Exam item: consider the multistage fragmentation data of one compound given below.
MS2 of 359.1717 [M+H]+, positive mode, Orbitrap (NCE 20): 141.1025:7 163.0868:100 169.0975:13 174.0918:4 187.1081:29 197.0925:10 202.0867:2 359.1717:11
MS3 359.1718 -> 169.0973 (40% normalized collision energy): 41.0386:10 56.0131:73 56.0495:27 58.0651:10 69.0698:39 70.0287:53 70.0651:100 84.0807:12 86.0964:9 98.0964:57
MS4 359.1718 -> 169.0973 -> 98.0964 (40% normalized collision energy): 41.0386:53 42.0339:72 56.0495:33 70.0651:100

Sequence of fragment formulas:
C18H23N4O4+ -(C10H10N2O2)-> C8H13N2O2+ -(C2HNO2)-> C6H12N+
1. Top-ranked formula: C18H22N4O4
2. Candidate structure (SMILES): CCC1(CC)NC(=O)N(CC(=O)Nc2ccc3c(c2)C(=O)NCC3)C1=O
